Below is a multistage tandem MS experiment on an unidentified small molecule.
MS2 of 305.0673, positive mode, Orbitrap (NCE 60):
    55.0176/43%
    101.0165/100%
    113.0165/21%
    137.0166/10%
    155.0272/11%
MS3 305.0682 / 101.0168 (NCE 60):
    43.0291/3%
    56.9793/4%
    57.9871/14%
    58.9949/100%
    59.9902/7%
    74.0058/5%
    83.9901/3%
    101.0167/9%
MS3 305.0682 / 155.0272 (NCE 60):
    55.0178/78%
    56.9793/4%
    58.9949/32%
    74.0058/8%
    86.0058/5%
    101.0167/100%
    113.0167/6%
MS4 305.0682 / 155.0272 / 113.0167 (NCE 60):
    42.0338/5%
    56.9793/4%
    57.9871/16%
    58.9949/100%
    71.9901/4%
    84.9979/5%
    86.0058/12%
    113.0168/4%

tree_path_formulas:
C11H12F3N4OS+, minus C8H7F3N2O gives C3H5N2S+
C11H12F3N4OS+, minus C5H5F3N2 gives C6H7N2OS+, minus C2H2O gives C4H5N2S+
ADDUCT: [M+H]+
FORMULA: C11H11F3N4OS
SMILES: Cc1cc(C(F)(F)F)nn1CCC(=O)Nc1nccs1
